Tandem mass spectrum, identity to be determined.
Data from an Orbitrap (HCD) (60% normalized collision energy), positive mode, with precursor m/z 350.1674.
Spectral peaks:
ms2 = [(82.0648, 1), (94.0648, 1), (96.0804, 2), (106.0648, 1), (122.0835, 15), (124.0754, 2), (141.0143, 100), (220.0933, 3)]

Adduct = [M+H]+
Formula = C18H21F2N3O2
Smiles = Cn1cccc1C(CNC(=O)c1c(F)cccc1F)N1CCOCC1
